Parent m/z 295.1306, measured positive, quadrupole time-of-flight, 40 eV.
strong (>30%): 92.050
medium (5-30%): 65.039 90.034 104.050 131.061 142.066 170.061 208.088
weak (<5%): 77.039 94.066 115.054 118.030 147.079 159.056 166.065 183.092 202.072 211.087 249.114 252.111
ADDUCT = [M+H]+
FORMULA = C15H14N6O
SMILES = Cc1cccc(C(=O)Nc2cccc(-n3nnnc3C)c2)n1
